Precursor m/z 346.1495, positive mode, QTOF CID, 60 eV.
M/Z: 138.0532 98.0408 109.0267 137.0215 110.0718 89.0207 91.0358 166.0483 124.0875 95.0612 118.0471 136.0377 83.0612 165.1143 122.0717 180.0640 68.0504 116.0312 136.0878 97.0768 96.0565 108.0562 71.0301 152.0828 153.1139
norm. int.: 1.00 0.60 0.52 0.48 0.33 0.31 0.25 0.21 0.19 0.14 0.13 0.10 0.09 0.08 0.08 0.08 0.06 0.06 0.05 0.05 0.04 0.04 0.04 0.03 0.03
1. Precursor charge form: [M+H]+
2. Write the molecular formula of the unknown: C14H18F3N5O2
3. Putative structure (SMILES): Cn1cc(N2CCN(C(=O)C3CNCC3C(F)(F)F)CC2=O)cn1
